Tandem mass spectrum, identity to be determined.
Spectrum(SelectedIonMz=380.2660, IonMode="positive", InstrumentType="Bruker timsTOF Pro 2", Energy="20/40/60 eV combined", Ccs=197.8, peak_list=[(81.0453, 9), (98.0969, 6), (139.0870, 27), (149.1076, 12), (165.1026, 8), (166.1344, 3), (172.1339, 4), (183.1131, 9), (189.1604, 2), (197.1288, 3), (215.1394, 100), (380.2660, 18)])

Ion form [M+H]+; neutral M computed as 380.2660 - 1.0073 = 379.2587.
Even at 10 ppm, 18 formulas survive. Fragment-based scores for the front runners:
C19H33N5O3 +1.0 ppm, 100%
C13H34N9O2P +3.7 ppm, 89%
C17H30FN9 -5.5 ppm, 90%
C14H31F2N9O -8.5 ppm, 89%
C24H33N3O -9.6 ppm, 90%
Result: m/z 183.1131 explained (C9H15N2O2+, C19H33N5O3); not explained (C17H30FN9).
Most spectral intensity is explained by C19H33N5O3; it sits at +1.0 ppm with RDBE 6.
Here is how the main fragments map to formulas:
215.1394 C10H19N2O3+, loss of C9H15N3
183.1131 C9H15N2O2+, loss of C10H19N3O
149.1076 C9H13N2+, loss of C10H21N3O3
139.0870 C7H11N2O+, loss of C12H23N3O2
81.0453 C4H5N2+, loss of C15H29N3O3
Substructure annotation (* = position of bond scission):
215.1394 *C(=O)NC1CCN(CC(O)COC)CC1
183.1131 *CC(O)CN1CCC(NC(*)=O)CC1
149.1076 *Cc1ccn(C2CCCC2)n1
139.0870 *CN1CCC(NC(*)=O)CC1
Compound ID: 3-[(1-cyclopentyl-1H-pyrazol-3-yl)methyl]-1-[1-(2-hydroxy-3-methoxypropyl)piperidin-4-yl]urea; molecular formula C19H33N5O3; SMILES COCC(O)CN1CCC(NC(=O)NCc2ccn(C3CCCC3)n2)CC1
